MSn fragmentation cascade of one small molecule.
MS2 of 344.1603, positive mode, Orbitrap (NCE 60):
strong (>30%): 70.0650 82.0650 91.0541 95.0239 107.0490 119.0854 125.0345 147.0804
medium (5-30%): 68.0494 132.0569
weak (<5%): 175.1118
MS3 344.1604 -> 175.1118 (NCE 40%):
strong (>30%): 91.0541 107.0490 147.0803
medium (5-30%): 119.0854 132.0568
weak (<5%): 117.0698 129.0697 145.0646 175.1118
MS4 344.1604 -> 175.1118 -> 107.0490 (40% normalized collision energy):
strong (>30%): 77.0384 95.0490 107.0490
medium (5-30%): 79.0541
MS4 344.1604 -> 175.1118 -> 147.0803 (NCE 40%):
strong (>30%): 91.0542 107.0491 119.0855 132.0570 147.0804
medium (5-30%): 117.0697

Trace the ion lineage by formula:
C18H22N3O4+ -(C6H7N3O3)-> C12H15O+ -(C5H8)-> C7H7O+
C18H22N3O4+ -(C6H7N3O3)-> C12H15O+ -(C2H4)-> C10H11O+
1. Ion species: [M+H]+
2. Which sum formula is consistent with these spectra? C18H21N3O4
3. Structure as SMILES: CCOc1ccc(C2CCCN2C(=O)Cn2ccc(C(=O)O)n2)cc1
